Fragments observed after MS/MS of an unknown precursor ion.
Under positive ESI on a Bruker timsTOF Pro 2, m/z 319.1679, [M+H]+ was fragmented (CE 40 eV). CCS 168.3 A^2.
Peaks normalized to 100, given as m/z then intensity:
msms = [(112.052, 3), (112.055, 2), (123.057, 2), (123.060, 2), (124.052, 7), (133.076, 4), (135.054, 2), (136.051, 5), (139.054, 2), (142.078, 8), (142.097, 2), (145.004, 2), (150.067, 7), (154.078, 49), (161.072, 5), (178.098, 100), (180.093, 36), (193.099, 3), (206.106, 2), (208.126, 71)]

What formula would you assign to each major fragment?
208.126 C11H15FN3+, 180.093 C9H11FN3+, 178.098 C9H12N3O+, 154.078 C7H9FN3+, 150.067 C7H8N3O+, 142.078 C6H9FN3+, 136.051 C6H6N3O+, 124.052 C5H6N3O+
What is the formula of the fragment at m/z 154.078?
C7H9FN3+
Neutral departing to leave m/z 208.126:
C4H5N3O
Composition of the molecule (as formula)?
C15H19FN6O
Can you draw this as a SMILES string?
CCc1ncnc(NC2CCCN(c3ncc[nH]c3=O)C2)c1F
